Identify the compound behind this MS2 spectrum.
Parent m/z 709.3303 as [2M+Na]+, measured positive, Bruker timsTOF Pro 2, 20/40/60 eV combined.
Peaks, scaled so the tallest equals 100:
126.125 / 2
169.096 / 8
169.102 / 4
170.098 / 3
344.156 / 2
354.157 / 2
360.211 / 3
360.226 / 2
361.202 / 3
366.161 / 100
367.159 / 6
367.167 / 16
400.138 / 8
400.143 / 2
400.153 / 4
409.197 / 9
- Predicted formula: C19H22FN3O2
- Proposed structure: c1(N(CC)C(=O)CNc2ccc(C(=O)N(C)C)cc2)ccc(F)cc1
